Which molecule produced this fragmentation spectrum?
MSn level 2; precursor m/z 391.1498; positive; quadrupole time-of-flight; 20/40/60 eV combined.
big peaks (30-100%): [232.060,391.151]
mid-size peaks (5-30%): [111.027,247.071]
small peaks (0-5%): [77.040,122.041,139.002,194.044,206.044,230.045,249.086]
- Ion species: [M+H]+
- From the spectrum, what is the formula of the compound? C20H23FN2O3S
- What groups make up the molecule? carboxylic acid, amide, benzene ring, thiazole, aryl fluoride
- What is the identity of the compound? 4-{[2-(4-fluorophenyl)-4,5,6,7-tetrahydro-1,3-benzothiazol-7-yl]carbamoyl}-3,3-dimethylbutanoic acid
- Putative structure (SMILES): CC(C)(CC(=O)O)CC(=O)NC1CCCc2nc(-c3ccc(F)cc3)sc21
